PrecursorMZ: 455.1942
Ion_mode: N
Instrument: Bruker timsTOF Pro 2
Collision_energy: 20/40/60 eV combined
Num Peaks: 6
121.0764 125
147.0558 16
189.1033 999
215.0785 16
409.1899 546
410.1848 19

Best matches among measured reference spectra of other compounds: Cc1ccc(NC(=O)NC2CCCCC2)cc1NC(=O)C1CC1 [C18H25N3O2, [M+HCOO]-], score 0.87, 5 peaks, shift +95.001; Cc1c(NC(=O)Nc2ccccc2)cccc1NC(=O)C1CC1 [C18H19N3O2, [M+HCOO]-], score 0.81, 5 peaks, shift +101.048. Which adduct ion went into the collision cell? [M+HCOO]-. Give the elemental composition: C22H26N4O4. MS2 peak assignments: 409.1899 C22H25N4O4-, 189.1033 C11H13N2O-, 121.0764 C7H9N2-. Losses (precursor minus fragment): CH2O2 (formic acid from the adduct) to 409.1899. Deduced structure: Cc1ccc(NC(=O)C2CC2)cc1NC(=O)NC1CCN(C(=O)c2ccoc2)CC1.
